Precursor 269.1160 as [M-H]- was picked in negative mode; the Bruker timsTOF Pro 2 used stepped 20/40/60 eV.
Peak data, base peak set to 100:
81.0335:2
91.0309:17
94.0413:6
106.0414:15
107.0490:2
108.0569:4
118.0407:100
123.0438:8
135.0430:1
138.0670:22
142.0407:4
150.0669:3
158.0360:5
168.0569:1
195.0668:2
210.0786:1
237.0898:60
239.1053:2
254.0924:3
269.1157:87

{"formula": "C13H14N6O", "groups": "methoxy; aniline nitrogen; nitrile; pyridine; pyrrolidine", "smiles": "COC1CC(c2ncn[nH]2)N(c2cc(C#N)ccn2)C1"}
